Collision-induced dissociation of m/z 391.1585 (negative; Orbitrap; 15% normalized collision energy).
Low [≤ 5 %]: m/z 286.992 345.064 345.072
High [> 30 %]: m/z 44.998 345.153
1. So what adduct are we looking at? [M+HCOO]-
2. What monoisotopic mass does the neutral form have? 346.1605
3. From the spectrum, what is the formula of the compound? C18H20F2N4O
4. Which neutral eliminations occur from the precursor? CH2O2 (formic acid from the adduct) to 345.153
5. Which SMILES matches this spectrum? O=C(CN1CCn2nc(C3CC3)cc2C1)NCc1cc(F)cc(F)c1
